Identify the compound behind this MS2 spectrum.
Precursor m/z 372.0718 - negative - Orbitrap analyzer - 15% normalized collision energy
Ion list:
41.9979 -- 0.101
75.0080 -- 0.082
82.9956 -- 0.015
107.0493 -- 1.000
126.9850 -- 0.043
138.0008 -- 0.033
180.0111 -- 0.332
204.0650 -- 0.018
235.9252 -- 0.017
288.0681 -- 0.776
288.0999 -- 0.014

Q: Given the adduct [M-H]-, what is the neutral mass? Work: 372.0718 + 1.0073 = 373.0791 Da.
Filtering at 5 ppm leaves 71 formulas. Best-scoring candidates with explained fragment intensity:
C16H17F2NO5S -1.3 ppm, 99%
C19H16FNO4S +1.8 ppm, 99%
C19H19NO3S2 -4.2 ppm, 99%
Coverage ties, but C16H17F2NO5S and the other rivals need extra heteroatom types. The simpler C19H19NO3S2 is right (-4.2 ppm; RDBE 11).
Here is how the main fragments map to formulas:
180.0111 C8H6NO2S-, loss of C11H12OS
138.0008 C6H4NOS-, loss of C13H14O2S
107.0493 C7H7O-, loss of C12H11NO2S2
41.9979 CNO-, loss of C18H18O2S2; cyanate
Annotation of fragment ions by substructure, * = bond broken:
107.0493 *Oc1ccccc1C
The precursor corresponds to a C19H19NO3S2 species with structure c1ccc(OCC(=O)NCC(O)(c2cccs2)c2cccs2)c(C)c1.
